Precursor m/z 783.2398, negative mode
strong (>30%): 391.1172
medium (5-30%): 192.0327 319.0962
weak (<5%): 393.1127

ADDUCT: [2M-H]-
FORMULA: C18H21ClN4O4
PRECURSOR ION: C36H41Cl2N8O8-
SMILES: C1(N(CCC(=O)O)C(=O)c2nc(C)n(-c3ccccc3Cl)n2)CCOCC1
INSTRUMENT: Bruker timsTOF Pro 2
COLLISION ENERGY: 40 eV
CCS: 276.6
